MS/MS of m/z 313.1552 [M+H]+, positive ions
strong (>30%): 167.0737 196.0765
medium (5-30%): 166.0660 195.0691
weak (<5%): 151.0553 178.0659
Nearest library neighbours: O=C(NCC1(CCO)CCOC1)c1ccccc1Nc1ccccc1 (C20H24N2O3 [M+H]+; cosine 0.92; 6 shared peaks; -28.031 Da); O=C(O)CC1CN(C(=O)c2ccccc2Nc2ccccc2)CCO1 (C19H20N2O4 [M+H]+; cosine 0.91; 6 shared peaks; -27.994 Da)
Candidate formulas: C10H22ClFN6O2 (+0.8 ppm), C11H26ClN4O2P (-0.9 ppm), C18H20N2O3 (+1.7 ppm), C8H21FN8O2S (-4.2 ppm), C11H25FN4OS2 (+8.1 ppm); 37 CHNOPSFCl formulas within 10 ppm
State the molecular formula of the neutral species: C18H20N2O3
Ion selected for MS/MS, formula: C18H21N2O3+
Write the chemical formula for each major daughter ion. 196.0765 C13H10NO+, 195.0691 C13H9NO+, 167.0737 C12H9N+
Double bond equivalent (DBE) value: 10
Q: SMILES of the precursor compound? O=C(NCC1(O)CCOC1)c1ccccc1Nc1ccccc1
MS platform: Bruker timsTOF Pro 2
CE: 60 eV
Collision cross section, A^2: 176.4
